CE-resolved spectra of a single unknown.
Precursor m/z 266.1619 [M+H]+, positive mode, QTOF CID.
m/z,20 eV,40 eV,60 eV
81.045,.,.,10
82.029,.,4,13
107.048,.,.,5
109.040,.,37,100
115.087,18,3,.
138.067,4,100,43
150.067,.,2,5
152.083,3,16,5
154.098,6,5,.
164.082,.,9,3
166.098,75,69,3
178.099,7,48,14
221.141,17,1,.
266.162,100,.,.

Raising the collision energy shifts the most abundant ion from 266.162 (C12H20N5O2+) to 109.040 (C5H5N2O+).
Q: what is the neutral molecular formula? C12H19N5O2. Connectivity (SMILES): O=C(N)CN1CCCN(c2nccc(OC)n2)CC1.
